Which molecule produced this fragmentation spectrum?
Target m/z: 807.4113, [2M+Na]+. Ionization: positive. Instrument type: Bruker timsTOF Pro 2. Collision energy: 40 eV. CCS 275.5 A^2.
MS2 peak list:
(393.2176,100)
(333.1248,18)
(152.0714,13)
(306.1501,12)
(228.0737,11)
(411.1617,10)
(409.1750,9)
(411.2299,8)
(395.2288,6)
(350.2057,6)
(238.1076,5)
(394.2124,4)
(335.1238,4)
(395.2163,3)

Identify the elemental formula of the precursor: C48H56N4NaO6+
Which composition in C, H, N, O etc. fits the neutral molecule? C24H28N2O3
Inferred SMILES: Cc1c(NC(=O)CC2CCCc3ccccc32)cccc1C(=O)N1CCOCC1
Assigned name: N-[2-methyl-3-(morpholine-4-carbonyl)phenyl]-2-(1,2,3,4-tetrahydronaphthalen-1-yl)acetamide
